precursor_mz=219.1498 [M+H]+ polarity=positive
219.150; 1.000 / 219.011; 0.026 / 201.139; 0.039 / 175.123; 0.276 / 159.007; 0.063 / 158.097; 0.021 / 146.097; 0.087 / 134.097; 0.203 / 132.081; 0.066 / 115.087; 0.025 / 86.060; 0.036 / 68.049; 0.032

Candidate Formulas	C10H19FN2O2 (-2.4 ppm), C13H18N2O (+2.8 ppm), C11H23O2P (-4.8 ppm)
Formula	C13H18N2O
Fragments	175.123 C11H15N2+; 146.097 C10H12N+; 134.097 C9H12N+
Smiles	OC1CNCC1N1CCc2ccccc2C1
Instrument	Orbitrap ID-X
Collision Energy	20% (normalized)
